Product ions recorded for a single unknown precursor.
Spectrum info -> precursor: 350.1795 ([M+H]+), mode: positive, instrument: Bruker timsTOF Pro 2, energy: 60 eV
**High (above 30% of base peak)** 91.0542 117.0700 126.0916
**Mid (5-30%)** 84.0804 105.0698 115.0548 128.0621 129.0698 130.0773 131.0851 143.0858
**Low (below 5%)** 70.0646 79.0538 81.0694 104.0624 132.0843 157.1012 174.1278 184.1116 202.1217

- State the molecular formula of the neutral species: C19H27NO3S
- Write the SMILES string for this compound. O=C(CS(=O)(=O)C1CCCC1)N1CCCCC1Cc1ccccc1
